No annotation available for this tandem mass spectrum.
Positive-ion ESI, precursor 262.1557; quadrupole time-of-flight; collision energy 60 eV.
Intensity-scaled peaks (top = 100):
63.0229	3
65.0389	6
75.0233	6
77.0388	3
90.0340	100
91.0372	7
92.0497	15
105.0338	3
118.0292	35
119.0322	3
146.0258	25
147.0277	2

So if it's [M+H]+, the molecule itself is 262.1557 - 1.0073 = 261.1484 Da.
Q: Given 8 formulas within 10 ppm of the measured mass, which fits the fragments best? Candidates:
C7H19N9S 0.0 ppm, 24%
C14H19N3O2 +2.7 ppm, 97%
C9H20ClN7 +5.9 ppm, 21%
Formula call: C14H19N3O2 | +2.7 ppm | RDBE 7
How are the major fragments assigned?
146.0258 C8H4NO2+, loss of C6H16N2
118.0292 C7H4NO+, loss of C7H16N2O
105.0338 C7H5O+, loss of C7H15N3O; benzoyl
92.0497 C6H6N+, loss of C8H14N2O2
90.0340 C6H4N+, loss of C8H16N2O2
75.0233 C6H3+, loss of C8H17N3O2
65.0389 C5H5+, loss of C9H15N3O2
Assigned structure C1C(C)CCCN1C(=O)c1cccc(NC(N)=O)c1; molecular formula C14H19N3O2.
